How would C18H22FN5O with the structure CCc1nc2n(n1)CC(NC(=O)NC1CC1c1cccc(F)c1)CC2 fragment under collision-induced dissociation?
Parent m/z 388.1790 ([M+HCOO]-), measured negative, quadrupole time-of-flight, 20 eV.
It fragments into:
150.073 / 0.29 C9H9FN-
165.115 / 0.06 C8H13N4-
191.094 / 0.19 C9H11N4O-
315.162 / 0.13 C17H20FN4O-
342.174 / 1.00 C18H21FN5O-
CCS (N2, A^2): 204.2
